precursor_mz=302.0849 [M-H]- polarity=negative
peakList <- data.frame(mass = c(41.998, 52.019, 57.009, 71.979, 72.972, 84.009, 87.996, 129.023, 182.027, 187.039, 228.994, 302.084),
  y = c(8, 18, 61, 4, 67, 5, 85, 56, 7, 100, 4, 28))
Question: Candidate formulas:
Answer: C11H18ClN5OS (+0.4 ppm), C16H17NO3S (-2.4 ppm), C16H14FNO4 (+4.9 ppm); 23 CHNOPSFCl formulas within 5 ppm
Question: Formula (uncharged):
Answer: C16H17NO3S
Question: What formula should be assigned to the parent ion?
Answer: C16H16NO3S-
Question: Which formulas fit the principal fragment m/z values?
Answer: 187.039 C11H7O3-, 182.027 C8H8NO2S-, 84.009 C3H2NO2-, 52.019 C3H2N-, 41.998 CNO-
Question: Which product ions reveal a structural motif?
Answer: 41.998 = cyanate
Question: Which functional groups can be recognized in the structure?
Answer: amide; alcohol; benzene ring; thiophene
Question: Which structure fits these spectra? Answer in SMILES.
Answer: O=C(Cc1ccsc1)NCC(O)c1ccc2c(c1)CCO2
Question: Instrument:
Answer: Orbitrap ID-X, MSn scans merged into one pseudo-MS2
Question: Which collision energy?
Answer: merged NCE 20/30/40/60
